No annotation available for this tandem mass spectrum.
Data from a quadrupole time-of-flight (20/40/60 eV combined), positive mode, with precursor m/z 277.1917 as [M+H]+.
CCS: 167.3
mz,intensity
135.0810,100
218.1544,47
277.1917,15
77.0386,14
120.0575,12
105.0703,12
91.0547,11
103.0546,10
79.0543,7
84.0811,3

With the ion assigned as [M+H]+, the free molecule has mass 277.1917 - 1.0073 = 276.1844.
My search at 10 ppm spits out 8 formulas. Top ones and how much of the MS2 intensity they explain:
C9H24N8S -0.1 ppm, 4%
C16H24N2O2 +2.3 ppm, 100%
C11H25ClN6 +5.4 ppm, 1%
C9H21FN8O +7.9 ppm, 32%
C16H24N2O2 accounts for the largest share of fragment intensity and is selected (+2.3 ppm, RDBE 6).
Observed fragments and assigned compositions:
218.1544 C14H20NO+, loss of C2H5NO
135.0810 C9H11O+, loss of C7H14N2O
120.0575 C8H8O+, loss of C8H17N2O
105.0703 C8H9+, loss of C8H16N2O2
103.0546 C8H7+, loss of C8H18N2O2
91.0547 C7H7+, loss of C9H18N2O2; benzyl/tropylium
77.0386 C6H5+, loss of C10H20N2O2; phenyl
Bond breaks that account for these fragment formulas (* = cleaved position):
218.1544 *C1CCCCN1Cc1ccc(C)c(OC)c1
135.0810 *Cc1ccc(C)c(OC)c1
120.0575 *c1ccc(C)c(OC)c1
105.0703 *Cc1ccc(C)c(*)c1
With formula C16H24N2O2, the structure that explains the spectrum is COc1cc(CN2CCCCC2CC(N)=O)ccc1C.
